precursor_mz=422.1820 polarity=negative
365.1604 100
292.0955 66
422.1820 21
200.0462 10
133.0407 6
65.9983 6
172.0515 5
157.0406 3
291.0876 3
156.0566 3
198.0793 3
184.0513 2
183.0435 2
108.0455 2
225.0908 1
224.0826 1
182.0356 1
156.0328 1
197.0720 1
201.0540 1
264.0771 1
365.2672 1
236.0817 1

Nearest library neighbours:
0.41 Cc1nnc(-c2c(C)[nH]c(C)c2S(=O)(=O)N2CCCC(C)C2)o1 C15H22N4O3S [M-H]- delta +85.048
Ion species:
[M-H]-
Candidate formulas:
C11H27F2N7O8 (+0.8 ppm), C14H29N7O6S (-1.7 ppm), C22H25N5O4 (-3.3 ppm), C12H29ClF3N9S (-3.4 ppm); 57 CHNOPSFCl formulas within 5 ppm
Which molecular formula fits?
C22H25N5O4
Major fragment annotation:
365.1604 C20H21N4O3-, 133.0407 C7H5N2O-
Molecular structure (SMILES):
C(=O)(NC)Nc1cc(Oc2cncc(C)c2)c(-c2ccc(OCC(C)(C)O)nc2)cn1
Instrument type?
Orbitrap ID-X
Energy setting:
merged NCE 20/30/60
